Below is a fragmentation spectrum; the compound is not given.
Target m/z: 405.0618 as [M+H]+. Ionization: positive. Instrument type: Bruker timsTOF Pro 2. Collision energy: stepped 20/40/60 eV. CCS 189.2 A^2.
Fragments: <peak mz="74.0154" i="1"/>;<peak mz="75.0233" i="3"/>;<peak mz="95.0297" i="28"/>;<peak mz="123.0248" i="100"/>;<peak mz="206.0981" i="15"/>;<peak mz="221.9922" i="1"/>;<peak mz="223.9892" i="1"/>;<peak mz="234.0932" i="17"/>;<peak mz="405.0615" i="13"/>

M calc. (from [M+H]+): 405.0618 - 1.0073 = 404.0545 Da
The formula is C19H18BrFN2O2 (+2.4 ppm, RDBE 11).
Interpretation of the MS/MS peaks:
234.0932 C13H13FNO2+, loss of C6H6BrN
206.0981 C12H13FNO+, loss of C7H6BrNO
123.0248 C7H4FO+, loss of C12H15BrN2O
95.0297 C6H4F+, loss of C13H15BrN2O2
75.0233 C6H3+, loss of C13H16BrFN2O2
Cleaved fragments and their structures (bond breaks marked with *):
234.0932 *C(=O)C1CCN(C(=O)c2ccc(F)cc2)CC1
206.0981 *C1CCN(C(=O)c2ccc(F)cc2)CC1
123.0248 *C(=O)c1ccc(F)cc1
95.0297 *c1ccc(F)cc1
Identified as O=C(Nc1cccc(Br)c1)C1CCN(C(=O)c2ccc(F)cc2)CC1 (molecular formula C19H18BrFN2O2).
